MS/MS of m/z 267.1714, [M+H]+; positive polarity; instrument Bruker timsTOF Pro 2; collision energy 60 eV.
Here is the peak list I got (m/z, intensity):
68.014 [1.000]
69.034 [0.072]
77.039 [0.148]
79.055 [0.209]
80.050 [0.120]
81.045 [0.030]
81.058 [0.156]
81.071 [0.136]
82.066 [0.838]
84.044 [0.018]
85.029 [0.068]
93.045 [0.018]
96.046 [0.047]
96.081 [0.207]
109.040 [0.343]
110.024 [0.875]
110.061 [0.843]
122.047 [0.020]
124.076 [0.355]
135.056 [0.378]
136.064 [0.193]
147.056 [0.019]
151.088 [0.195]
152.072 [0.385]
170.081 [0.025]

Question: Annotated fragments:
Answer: 152.072 C8H10NO2+, 135.056 C7H7N2O+, 124.076 C7H10NO+, 110.061 C6H8NO+, 110.024 C5H4NO2+, 109.040 C5H5N2O+, 82.066 C5H8N+, 68.014 C3H2NO+
Question: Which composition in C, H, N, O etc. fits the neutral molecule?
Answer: C14H22N2O3
Question: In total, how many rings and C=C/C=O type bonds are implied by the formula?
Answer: 5
Question: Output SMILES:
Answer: Cc1oc(C(C)C)nc1C(=O)NC1COCC1(C)C
